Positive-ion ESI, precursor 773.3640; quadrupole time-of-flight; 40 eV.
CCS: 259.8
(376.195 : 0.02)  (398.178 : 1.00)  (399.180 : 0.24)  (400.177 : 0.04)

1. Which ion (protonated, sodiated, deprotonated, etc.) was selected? [2M+Na]+
2. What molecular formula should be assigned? C21H29NO3S
3. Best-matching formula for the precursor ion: C42H58N2NaO6S2+
4. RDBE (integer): 8
